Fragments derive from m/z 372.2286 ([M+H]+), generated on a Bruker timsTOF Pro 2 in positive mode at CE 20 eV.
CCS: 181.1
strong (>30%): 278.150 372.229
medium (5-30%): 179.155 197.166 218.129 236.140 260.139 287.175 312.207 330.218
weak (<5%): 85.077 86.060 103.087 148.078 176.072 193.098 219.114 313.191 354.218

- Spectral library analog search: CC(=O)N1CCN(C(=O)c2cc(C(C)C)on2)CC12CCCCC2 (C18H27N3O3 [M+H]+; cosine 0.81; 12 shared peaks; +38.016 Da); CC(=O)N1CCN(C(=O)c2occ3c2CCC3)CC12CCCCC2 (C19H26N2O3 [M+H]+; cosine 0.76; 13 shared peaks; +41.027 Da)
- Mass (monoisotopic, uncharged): 371.2209
- Formulas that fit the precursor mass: C21H29N3O3 (+1.2 ppm), C16H27F2N7O (-8.6 ppm), C18H30F5NO (-9.2 ppm), C26H29NO (-9.7 ppm); 42 CHNOPSFCl formulas within 10 ppm
- Determine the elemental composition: C21H29N3O3
- Propose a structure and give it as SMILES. CC(=O)Nc1cccc(CC(=O)N2CCN(C(C)=O)C3(CCCCC3)C2)c1
